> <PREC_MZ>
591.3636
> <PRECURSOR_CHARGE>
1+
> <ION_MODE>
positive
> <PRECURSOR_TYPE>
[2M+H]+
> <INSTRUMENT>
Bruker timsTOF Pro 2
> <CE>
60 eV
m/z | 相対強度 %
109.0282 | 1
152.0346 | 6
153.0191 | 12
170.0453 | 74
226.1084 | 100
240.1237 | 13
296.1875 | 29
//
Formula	C16H25NO4
Smiles	Cc1cc(C(=O)N(CC(C)C)CC(C)(C)C)oc1C(=O)O
